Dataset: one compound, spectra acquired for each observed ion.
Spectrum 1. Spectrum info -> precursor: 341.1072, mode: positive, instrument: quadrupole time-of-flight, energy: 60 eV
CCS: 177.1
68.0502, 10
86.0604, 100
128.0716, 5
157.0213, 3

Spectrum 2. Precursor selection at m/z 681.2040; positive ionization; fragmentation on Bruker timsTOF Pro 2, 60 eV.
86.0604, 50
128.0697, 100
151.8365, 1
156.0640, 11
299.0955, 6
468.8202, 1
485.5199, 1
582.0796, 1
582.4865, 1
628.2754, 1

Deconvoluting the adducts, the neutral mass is 340.0999 from 341.1072 as [M+H]+; 340.0984 from 681.2040 as [2M+H]+.
{"formula": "C16H18ClFN2O3", "fragments": "from the [2M+H]+ precursor, 299.0955 C14H17ClFN2O2+, 156.0640 C7H10NO3+, 128.0697 C6H10NO2+, 86.0604 C4H8NO+", "smiles": "CC(=O)N1CC(O)CC1C(=O)N1CCc2c(Cl)cc(F)cc2C1"}
